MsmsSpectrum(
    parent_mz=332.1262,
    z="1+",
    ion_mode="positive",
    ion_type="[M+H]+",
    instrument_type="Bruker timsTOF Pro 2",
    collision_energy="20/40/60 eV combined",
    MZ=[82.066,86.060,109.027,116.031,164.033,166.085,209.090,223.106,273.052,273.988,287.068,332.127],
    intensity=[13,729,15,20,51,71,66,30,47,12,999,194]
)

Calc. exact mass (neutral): 331.1177. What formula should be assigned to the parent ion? C11H21F3N3O3S+. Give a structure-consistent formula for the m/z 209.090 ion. C8H12F3N2O+. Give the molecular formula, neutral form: C11H20F3N3O3S. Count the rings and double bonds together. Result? 2. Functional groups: sulfonamide, urea, pyrrolidine, trifluoromethyl. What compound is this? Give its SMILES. CCN(C)C(=O)N1CC(C(F)(F)F)C(S(=O)(=O)N(C)C)C1.
